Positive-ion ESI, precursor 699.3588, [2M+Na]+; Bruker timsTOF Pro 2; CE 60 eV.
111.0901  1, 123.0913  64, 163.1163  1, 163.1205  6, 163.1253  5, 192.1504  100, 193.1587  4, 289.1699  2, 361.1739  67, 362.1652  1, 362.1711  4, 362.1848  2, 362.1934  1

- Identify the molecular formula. C18H22N6O
- Elemental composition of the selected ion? C36H44N12NaO2+
- Structural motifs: tertiary amine, pyridine, pyrrolidine, pyrazole
- Which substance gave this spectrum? 2-(5-{[2-(1,3,5-trimethyl-1H-pyrazol-4-yl)pyrrolidin-1-yl]methyl}-1,2,4-oxadiazol-3-yl)pyridine
- In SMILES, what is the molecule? Cc1nn(C)c(C)c1C1CCCN1Cc1nc(-c2ccccn2)no1
